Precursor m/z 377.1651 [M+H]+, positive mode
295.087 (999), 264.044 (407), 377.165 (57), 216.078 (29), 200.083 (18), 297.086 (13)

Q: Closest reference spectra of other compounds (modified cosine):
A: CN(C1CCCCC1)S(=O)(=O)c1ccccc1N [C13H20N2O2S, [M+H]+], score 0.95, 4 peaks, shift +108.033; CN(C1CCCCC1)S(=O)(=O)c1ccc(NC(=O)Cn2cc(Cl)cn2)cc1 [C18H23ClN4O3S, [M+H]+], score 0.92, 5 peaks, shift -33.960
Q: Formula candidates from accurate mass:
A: C17H32Cl2F2S (+2.2 ppm), C18H24N4O3S (+2.4 ppm), C16H26F5O2P (-3.3 ppm), C15H30F2O4S2 (+6.6 ppm); 98 CHNOPSFCl formulas within 10 ppm
Q: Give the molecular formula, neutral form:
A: C18H24N4O3S
Q: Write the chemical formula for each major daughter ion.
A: 295.087 C12H15N4O3S+, 264.044 C11H10N3O3S+
Q: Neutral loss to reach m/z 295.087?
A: C6H10
Q: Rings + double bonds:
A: 9
Q: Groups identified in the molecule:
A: amide; sulfonamide; benzene ring; pyrazole
Q: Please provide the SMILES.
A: CN(C1CCCCC1)S(=O)(=O)c1ccc(NC(=O)Cn2cccn2)cc1
Q: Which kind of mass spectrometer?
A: Bruker timsTOF Pro 2
Q: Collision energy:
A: 20 eV
Q: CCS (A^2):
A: 201.7
